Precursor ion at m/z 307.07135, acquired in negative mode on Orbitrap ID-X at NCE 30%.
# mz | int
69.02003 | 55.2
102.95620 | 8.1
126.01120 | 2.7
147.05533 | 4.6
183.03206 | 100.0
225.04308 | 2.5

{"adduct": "[M-H]-", "neutral_mass": "308.0789", "candidate_formulas": "C12H13ClN6O2 (-0.7 ppm), C10H14F6N2S (+1.4 ppm), C7H14Cl2N10 (+2.0 ppm), C11H17ClN2O6 (+3.6 ppm); 33 CHNOPSFCl formulas within 5 ppm", "formula": "C12H13ClN6O2", "groups": "amide; benzene ring; aryl chloride", "smiles": "CNC(=O)c1cc(NC(=O)CCn2cnnn2)ccc1Cl"}
